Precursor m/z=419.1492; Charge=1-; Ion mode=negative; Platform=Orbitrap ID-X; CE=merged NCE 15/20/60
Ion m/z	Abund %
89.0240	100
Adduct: [M+Cl]-
Formula: C20H24N4O4
Precursor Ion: C20H24ClN4O4-
Smiles: O=C(NCC1CC1)C1CCCN(C(=O)Cn2nc(-c3ccccc3)oc2=O)C1
